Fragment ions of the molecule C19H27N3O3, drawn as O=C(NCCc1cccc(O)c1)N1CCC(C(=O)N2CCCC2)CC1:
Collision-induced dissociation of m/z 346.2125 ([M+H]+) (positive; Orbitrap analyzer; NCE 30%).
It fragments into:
+++ (30-100%):
209.1286
++ (5-30%):
72.0807,98.0600,112.0756,166.1227,181.1337,183.1493
